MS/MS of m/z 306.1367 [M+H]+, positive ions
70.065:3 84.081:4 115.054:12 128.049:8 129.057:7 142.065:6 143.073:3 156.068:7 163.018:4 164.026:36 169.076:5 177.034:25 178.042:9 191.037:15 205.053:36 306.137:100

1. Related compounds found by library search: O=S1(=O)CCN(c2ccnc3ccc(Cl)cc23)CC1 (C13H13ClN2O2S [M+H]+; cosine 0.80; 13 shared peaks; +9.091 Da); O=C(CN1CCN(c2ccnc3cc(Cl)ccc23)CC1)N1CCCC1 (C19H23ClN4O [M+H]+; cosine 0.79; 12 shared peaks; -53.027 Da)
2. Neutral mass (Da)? 305.1295
3. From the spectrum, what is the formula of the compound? C16H20ClN3O
4. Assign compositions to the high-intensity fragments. 205.053 C11H10ClN2+, 191.037 C10H8ClN2+, 164.026 C9H7ClN+, 129.057 C9H7N+, 128.049 C9H6N+
5. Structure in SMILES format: OCCCN1CCN(c2ccnc3cc(Cl)ccc23)CC1
6. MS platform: Orbitrap ID-X, MSn scans merged into one pseudo-MS2
7. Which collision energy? stepped or merged NCE 20/40/60
